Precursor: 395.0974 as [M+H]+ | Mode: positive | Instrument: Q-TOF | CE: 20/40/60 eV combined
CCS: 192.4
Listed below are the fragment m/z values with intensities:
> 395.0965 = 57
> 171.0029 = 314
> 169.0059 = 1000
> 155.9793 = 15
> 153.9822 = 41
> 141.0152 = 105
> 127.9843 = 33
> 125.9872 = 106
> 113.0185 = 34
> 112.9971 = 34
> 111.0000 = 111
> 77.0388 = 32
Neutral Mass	394.0896
Precursor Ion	C19H18ClF2N2O3+
Fragments	153.9822 C7H3ClO2+; 141.0152 C7H3F2O+; 113.0185 C6H3F2+; 77.0388 C6H5+
Diagnostic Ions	77.0388 = phenyl
Formula	C19H17ClF2N2O3
Rdbe	11
Groups	amide, methoxy, benzene ring, piperazine, aryl fluoride, aryl chloride
Smiles	COc1ccc(Cl)cc1C(=O)N1CCN(C(=O)c2ccc(F)cc2F)CC1
